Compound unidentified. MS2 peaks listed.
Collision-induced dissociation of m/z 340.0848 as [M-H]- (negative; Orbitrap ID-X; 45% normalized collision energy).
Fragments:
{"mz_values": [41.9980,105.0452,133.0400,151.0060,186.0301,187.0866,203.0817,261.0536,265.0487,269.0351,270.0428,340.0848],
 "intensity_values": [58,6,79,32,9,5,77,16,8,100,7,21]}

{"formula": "C18H16ClN3O2", "smiles": "CC(C)C(=O)Nc1ccc(-c2nc(-c3ccc(Cl)cc3)no2)cc1"}
